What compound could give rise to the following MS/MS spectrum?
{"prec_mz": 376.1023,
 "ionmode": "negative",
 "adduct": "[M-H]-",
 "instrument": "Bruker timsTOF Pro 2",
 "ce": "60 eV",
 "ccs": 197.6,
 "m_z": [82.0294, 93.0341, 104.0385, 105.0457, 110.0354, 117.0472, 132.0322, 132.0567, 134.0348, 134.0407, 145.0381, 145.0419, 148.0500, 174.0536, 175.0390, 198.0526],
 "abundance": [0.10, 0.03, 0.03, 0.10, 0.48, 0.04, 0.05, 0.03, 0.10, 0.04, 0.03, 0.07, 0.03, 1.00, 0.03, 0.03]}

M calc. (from [M-H]-): 376.1023 + 1.0073 = 377.1096 Da
Formula: C17H14F3N5O2, -1.0 ppm, RDBE 12 (one of 117 candidates at 10 ppm).
So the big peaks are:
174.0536 C8H7F3N-, loss of C9H6N4O2
134.0407 C8H5FN-, loss of C9H8F2N4O2
Fragment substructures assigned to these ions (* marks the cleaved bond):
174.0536 *Nc1ccc(C)c(C(F)(F)F)c1
Taken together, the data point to Cc1ccc(NC(=O)c2cnn(-c3ccc(=O)[nH]n3)c2C)cc1C(F)(F)F (C17H14F3N5O2).
